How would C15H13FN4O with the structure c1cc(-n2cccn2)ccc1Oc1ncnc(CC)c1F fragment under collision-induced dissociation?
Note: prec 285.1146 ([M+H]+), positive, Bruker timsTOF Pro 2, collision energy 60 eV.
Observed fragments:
above 30% of base peak: 89.039 116.050 117.048 142.053 143.061
5-30%: 90.037 114.034
CCS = 171.7
